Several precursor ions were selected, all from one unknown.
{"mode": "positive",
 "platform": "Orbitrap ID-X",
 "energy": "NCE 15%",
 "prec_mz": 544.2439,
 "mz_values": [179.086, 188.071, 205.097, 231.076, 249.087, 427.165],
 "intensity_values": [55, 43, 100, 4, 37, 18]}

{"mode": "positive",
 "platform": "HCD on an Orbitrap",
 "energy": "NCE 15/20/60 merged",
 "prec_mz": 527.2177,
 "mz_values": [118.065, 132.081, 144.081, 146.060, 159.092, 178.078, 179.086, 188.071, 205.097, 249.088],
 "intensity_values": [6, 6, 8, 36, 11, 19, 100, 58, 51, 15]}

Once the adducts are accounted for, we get 526.2101 from 544.2439 as [M+NH4]+, 526.2104 from 527.2177 as [M+H]+.
Anyone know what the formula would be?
C31H30N2O6
Fragment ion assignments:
from the [M+NH4]+ precursor, 427.165 C26H23N2O4+; 249.087 C12H13N2O4+; 205.097 C11H13N2O2+; 188.071 C11H10NO2+; 179.086 C14H11+
Which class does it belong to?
Fluorenes
Tentative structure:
CC(C)(C)OC(=O)n1cc(CC(NC(=O)OCC2c3ccccc3-c3ccccc32)C(=O)O)c2ccccc21
